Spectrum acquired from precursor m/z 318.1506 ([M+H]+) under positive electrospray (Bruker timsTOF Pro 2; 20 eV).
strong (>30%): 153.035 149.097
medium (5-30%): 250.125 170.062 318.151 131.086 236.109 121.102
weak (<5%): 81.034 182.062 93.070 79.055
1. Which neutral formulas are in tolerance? C18H20FNO3 (+1.9 ppm), C16H22F3NS (+2.6 ppm), C8H18F3N7O3 (+3.2 ppm), C8H21F2N7O2S (-3.9 ppm), C13H20F5NO2 (+6.0 ppm); 37 CHNOPSFCl formulas within 10 ppm
2. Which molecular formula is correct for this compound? C18H20FNO3
3. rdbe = 9
4. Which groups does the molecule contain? amide, methoxy, benzene ring, furan, aryl fluoride
5. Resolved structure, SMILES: c1(C(=O)N2CCCCCC2c2ccco2)cccc(OC)c1F
